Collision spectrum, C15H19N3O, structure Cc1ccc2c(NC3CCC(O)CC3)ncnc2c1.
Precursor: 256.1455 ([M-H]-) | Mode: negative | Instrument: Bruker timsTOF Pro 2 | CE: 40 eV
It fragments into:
abundant [30-100%]: [131.061 [C8H7N2-],157.077 [C10H9N2-],158.072 [C9H8N3-],184.087 [C11H10N3-]]
less abundant [5-30%]: [156.057 [C9H6N3-],256.148 [C15H18N3O-]]
low abundance [0-5%]: [210.101,238.136 [C15H16N3-]]
